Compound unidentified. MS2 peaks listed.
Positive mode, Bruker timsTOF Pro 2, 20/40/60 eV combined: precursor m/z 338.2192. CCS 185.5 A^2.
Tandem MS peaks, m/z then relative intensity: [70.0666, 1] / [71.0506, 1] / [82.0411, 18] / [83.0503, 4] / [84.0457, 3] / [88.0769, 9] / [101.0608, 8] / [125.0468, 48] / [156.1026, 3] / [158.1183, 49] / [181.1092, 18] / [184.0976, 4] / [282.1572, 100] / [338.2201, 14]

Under [M+H]+, neutral M equals 338.2192 - 1.0073 = 337.2119 Da.
10 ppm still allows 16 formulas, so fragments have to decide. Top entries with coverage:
C16H27N5O3 +1.6 ppm, 100%
C13H28FN5O4 -1.8 ppm, 100%
C14H32N3O4P -3.3 ppm, 98%
C10H28N9O2P +4.6 ppm, 93%
Fragment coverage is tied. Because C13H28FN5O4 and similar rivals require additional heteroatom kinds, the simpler C16H27N5O3 is chosen (+1.6 ppm; RDBE 6).
Which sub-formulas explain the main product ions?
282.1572 C12H20N5O3+, loss of butene (C4H8)
181.1092 C8H13N4O+, loss of C8H15NO2
158.1183 C8H16NO2+, loss of C8H12N4O
125.0468 C4H5N4O+, loss of C12H23NO2
82.0411 C3H4N3+, loss of C13H24N2O3
Conclusion: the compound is CC1CN(C(=O)NCc2ncnn2C(C)(C)C)CC2(CCOC2)O1, formula C16H27N5O3.
